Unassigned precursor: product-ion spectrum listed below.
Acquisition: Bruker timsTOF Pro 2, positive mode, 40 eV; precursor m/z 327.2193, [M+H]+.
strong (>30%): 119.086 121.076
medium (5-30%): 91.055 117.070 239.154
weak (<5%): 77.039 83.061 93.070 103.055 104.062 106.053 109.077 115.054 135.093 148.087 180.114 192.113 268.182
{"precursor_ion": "C19H27N4O+", "fragments": "121.076 C7H9N2+; 119.086 C9H11+; 91.055 C7H7+", "formula": "C19H26N4O", "groups": "amide, tertiary amine, benzene ring, pyrrolidine, imidazole", "smiles": "CCc1ccccc1CN1CC(NC(C)=O)C(c2nccn2C)C1"}
